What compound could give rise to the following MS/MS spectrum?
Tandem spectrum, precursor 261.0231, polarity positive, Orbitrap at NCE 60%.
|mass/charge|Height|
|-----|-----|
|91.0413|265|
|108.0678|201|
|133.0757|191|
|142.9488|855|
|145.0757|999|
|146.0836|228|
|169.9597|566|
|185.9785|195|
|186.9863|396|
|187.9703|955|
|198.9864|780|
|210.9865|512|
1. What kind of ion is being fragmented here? [M+H]+
2. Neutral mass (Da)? 260.0160
3. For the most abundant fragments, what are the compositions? 210.9865 C8H8BrN2+, 198.9864 C7H8BrN2+, 186.9863 C6H8BrN2+, 169.9597 C6H5BrN+, 145.0757 C9H9N2+
4. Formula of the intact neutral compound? C9H13BrN2O2
5. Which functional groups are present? alcohol; aniline nitrogen; pyridine; aryl bromide
6. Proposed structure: Cc1nc(NC(CO)CO)ccc1Br
